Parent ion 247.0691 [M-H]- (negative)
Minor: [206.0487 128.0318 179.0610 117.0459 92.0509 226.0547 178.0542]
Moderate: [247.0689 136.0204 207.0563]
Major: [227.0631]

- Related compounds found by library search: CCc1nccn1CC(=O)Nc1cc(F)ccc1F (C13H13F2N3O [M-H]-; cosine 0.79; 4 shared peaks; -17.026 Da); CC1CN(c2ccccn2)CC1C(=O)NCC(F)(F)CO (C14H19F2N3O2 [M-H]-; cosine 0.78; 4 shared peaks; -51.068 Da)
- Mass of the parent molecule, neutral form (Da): 248.0761
- Candidate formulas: C13H10F2N2O (+1.0 ppm), C7H12F4N2O3 (-8.2 ppm), C7H13ClN6O2 (-10.0 ppm); 19 CHNOPSFCl formulas within 10 ppm
- Proposed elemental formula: C13H10F2N2O
- Inferred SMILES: Fc1c(F)cccc1NC(=O)c1cccnc1C
- Which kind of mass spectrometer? Bruker timsTOF Pro 2
- CE: stepped 20/40/60 eV
- CCS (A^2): 150.6
